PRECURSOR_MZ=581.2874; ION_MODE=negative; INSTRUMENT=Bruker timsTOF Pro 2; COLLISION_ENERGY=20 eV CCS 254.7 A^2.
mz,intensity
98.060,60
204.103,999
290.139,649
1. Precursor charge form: [2M-H]-
2. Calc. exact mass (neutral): 291.1471
3. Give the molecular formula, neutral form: C16H21NO4
4. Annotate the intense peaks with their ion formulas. 290.139 C16H20NO4-, 204.103 C12H14NO2-, 98.060 C5H8NO-
5. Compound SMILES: C(NC(=O)C1CC1C)c1ccc(OCCCC(=O)O)cc1
6. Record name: 4-(4-{[(2-methylcyclopropyl)formamido]methyl}phenoxy)butanoic acid
